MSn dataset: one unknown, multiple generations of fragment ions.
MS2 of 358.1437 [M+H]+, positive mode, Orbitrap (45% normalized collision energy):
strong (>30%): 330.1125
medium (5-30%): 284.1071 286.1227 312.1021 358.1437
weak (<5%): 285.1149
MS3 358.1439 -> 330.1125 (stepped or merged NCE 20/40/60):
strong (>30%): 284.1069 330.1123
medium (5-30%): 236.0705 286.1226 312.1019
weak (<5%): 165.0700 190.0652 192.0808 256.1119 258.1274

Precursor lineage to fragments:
C23H20NO3+ -(C2H4)-> C21H16NO3+
Q: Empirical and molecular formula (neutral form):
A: C23H19NO3
Q: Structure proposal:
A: CCOC(=O)Cc1cc(-c2ccccc2O)nc2ccc3ccccc3c12
